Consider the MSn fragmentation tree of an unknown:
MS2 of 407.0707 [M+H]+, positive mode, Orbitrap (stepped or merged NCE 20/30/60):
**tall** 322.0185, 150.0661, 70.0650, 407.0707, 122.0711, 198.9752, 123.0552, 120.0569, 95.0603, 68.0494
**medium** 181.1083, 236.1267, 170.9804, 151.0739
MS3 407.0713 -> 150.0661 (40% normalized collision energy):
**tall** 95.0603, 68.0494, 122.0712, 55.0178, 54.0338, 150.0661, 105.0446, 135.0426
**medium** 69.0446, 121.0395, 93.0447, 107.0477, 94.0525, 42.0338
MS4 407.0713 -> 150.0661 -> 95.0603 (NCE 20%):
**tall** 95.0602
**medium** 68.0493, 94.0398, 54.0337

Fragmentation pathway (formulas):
C17H20BrN4O3+ -(C10H12BrNO2)-> C7H8N3O+ -(C2HNO)-> C5H7N2+
{"formula": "C17H19BrN4O3", "smiles": "CC(Oc1ccc(Br)cc1)C(=O)Nc1cnn(CC(=O)NC2CC2)c1"}
